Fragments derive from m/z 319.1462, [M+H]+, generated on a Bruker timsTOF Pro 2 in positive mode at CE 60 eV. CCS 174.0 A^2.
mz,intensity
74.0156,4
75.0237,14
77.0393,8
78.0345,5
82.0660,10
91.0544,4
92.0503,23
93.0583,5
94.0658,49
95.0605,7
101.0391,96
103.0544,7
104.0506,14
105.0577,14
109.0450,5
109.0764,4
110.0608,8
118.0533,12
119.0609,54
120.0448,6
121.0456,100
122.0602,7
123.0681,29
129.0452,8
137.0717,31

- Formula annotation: C17H19FN2O3
- Which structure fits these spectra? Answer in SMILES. Fc1ccccc1C(C)(OC)C(=O)NCc1cc(C)[nH]c(=O)c1
